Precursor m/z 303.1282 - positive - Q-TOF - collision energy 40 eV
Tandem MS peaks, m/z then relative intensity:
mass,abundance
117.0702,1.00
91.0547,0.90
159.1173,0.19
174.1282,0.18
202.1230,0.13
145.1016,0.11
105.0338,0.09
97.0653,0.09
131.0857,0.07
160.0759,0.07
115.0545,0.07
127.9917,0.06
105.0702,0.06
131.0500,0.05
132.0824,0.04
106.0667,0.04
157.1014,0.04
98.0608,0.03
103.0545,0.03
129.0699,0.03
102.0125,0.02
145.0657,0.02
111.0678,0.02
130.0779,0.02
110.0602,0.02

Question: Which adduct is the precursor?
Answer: [M+H]+
Question: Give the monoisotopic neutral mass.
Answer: 302.1201
Question: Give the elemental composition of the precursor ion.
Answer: C15H19N4OS+
Question: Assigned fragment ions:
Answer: 159.1173 C12H15+; 117.0702 C9H9+; 91.0547 C7H7+
Question: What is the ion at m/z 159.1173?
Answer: C12H15+
Question: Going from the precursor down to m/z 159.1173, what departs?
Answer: C3H4N4OS
Question: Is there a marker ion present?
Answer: 91.0547 = benzyl/tropylium
Question: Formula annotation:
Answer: C15H18N4OS
Question: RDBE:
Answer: 9
Question: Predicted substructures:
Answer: urea, benzene ring, pyrrolidine
Question: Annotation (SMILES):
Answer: CC1(C)CC(c2ccccc2)N(C(=O)Nc2cnns2)C1
